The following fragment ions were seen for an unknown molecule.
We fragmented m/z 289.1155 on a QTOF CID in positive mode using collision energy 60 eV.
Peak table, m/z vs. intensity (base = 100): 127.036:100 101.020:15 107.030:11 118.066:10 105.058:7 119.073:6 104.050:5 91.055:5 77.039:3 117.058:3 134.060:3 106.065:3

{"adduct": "[M+H]+", "formula": "C16H14F2N2O", "smiles": "O=C1NCCc2ccc(NCc3cc(F)cc(F)c3)cc21"}
